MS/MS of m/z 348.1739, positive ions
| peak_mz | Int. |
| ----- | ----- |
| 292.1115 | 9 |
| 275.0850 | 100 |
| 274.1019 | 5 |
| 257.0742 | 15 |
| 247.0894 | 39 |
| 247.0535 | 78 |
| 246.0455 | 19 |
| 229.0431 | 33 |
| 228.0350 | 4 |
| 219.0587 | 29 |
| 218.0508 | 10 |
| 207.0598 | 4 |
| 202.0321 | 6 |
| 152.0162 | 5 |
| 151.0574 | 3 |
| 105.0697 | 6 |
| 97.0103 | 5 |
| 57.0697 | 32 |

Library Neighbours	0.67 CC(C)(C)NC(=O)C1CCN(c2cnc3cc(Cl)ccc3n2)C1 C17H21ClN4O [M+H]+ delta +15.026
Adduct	[M+H]+
Formula	C18H25N3O2S
Fragments	275.0850 C14H15N2O2S+, 247.0894 C13H15N2OS+, 247.0535 C12H11N2O2S+, 229.0431 C12H9N2OS+, 57.0697 C4H9+
Rdbe	8
Smiles	CCOc1ccc2nc(N3CCC(C(=O)NC(C)(C)C)C3)sc2c1
Instrument	Orbitrap ID-X
Collision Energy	NCE 60
